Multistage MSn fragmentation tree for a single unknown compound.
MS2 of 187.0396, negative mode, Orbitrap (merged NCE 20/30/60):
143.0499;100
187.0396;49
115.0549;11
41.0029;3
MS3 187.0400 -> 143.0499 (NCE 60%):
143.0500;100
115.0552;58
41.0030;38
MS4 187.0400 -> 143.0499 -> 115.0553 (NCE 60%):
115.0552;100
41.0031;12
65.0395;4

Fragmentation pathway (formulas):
C11H7O3- -(CO2)-> C10H7O- -(CO)-> C9H7-
- Precursor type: [M-H]-
- What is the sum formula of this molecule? C11H8O3
- What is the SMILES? O=C(O)c1ccc2ccccc2c1O
- Identified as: 1-Hydroxy-2-naphthoic acid
